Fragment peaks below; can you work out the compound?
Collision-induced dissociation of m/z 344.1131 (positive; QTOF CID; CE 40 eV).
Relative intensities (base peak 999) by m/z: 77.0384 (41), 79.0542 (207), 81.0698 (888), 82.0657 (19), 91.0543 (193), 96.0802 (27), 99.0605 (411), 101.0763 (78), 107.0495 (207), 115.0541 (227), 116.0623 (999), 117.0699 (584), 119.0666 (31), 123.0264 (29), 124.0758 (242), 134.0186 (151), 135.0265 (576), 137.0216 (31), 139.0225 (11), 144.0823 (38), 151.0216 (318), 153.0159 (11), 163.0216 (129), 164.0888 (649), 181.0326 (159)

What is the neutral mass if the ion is [M+H]+? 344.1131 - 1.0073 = 343.1058 Da.
Formula: C16H19F2NO3S, +1.3 ppm, RDBE 7 (one of 73 candidates at 10 ppm).
MS2 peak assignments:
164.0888 C7H12F2NO+, loss of C9H8O2S
135.0265 C8H7S+, loss of C8H13F2NO3
117.0699 C9H9+, loss of C7H11F2NO3S
116.0623 C9H8+, loss of C7H12F2NO3S
81.0698 C6H9+, loss of C10H11F2NO3S
Fragment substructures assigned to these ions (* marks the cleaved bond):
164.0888 *NC(=O)C1(C(F)F)CCCC1
Output: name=1-(difluoromethyl)-N-(1,1-dioxo-3,4-dihydro-2H-1lambda6-benzothiopyran-4-yl)cyclopentane-1-carboxamide; formula=C16H19F2NO3S; smiles=O=C(NC1CCS(=O)(=O)c2ccccc21)C1(C(F)F)CCCC1
Chiral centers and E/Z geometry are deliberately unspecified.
